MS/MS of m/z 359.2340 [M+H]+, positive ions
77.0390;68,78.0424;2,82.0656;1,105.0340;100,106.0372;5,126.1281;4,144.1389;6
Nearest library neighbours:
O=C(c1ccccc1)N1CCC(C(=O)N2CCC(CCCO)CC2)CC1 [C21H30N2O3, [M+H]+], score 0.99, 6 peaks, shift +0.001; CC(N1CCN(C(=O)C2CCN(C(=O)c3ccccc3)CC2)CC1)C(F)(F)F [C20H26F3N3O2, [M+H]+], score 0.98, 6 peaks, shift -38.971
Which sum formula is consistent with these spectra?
C21H30N2O3
Write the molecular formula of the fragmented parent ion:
C21H31N2O3+
Label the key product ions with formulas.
144.1389 C8H18NO+, 126.1281 C8H16N+, 105.0340 C7H5O+, 77.0390 C6H5+
Notable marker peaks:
105.0340 = benzoyl, 77.0390 = phenyl
Translate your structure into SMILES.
C1(C(=O)N2CCC(CO)(CCC)C2)CCN(C(=O)c2ccccc2)CC1
Instrument:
Bruker timsTOF Pro 2
CE:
60 eV
Collision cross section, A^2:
189.7
